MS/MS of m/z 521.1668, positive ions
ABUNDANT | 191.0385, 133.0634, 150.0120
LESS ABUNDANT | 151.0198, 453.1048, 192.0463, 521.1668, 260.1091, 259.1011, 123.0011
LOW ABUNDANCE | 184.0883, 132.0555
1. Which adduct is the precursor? [M+H]+
2. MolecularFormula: C27H28N4O3S2
3. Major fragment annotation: 453.1048 C22H21N4O3S2+; 259.1011 C13H15N4S+; 192.0463 C8H8N4S+; 191.0385 C8H7N4S+; 184.0883 C13H12O+
4. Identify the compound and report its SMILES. Cc1cc(OCc2nnc(SC3CCCC3)n2-c2cccnc2)ccc1-c1ccc(S(C)(=O)=O)cc1
5. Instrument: Orbitrap ID-X
6. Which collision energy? merged NCE 20/30/60
